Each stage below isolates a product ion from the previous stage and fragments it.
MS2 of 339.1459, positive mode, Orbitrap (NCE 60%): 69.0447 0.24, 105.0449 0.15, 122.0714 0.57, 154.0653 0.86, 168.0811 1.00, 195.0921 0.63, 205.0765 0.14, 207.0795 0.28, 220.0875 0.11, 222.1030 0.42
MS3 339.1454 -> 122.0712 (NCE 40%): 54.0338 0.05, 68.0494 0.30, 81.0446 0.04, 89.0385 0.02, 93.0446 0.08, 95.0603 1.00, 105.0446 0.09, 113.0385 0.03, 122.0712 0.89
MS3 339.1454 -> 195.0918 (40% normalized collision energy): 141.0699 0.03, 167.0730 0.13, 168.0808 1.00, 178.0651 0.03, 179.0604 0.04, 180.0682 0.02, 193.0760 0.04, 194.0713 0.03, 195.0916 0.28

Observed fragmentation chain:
C18H19N4O3+ -(C12H11NO3)-> C6H8N3+
C18H19N4O3+ -(C5H8N2O3)-> C13H11N2+
Which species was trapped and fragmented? [M+H]+. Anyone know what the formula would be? C18H18N4O3. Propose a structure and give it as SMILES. O=C(O)CCC(=O)N1CCc2[nH]cnc2C1c1cccc2[nH]ccc12.
